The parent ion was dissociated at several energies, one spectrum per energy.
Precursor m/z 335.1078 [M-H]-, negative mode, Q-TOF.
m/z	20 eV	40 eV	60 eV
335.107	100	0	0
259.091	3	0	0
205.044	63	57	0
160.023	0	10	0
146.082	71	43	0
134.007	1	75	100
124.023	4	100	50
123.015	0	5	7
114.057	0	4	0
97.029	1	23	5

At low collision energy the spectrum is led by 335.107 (C16H19N2O4S-); at high energy, 134.007 (C7H4NS-) takes over.
Determine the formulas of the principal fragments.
205.044 C10H9N2OS-; 160.023 C9H6NS-; 146.082 C6H12NO3-; 134.007 C7H4NS-; 97.029 C5H5O2-
What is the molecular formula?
C16H20N2O4S
Molecular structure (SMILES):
COCC(C)(CC(=O)O)NC(=O)CCc1nc2ccccc2s1
